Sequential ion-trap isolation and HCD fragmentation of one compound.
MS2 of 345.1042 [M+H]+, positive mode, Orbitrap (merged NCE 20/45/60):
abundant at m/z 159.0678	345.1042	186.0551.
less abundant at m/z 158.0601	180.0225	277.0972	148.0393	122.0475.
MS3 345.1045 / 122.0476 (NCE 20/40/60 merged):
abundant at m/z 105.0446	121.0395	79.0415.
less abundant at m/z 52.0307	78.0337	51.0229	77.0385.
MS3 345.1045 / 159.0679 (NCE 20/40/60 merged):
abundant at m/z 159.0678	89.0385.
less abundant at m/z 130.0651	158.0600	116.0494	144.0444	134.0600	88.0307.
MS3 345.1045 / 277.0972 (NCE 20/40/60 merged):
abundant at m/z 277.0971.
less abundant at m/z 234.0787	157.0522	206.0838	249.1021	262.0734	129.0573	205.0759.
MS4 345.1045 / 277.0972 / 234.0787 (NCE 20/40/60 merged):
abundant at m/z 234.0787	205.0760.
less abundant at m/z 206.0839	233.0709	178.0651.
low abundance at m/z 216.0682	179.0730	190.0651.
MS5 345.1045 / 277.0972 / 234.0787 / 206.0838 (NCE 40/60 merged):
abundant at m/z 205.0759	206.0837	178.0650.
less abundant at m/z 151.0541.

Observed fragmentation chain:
C18H15F2N2O3+, minus C8H6F2NO2 gives C10H9NO+
C18H15F2N2O3+, minus CH2F2O gives C17H13N2O2+, minus C2H3O gives C15H10N2O+, minus CO gives C14H10N2+
{"formula": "C18H14F2N2O3", "smiles": "COc1ccc2nccc(C(=O)Nc3cccc(OC(F)F)c3)c2c1"}
